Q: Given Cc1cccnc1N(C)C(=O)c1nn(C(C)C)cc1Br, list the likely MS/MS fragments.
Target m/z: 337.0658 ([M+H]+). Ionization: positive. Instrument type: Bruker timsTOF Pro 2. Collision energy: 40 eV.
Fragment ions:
172.935   1.00
214.982   0.20
185.967   0.18
228.014   0.06
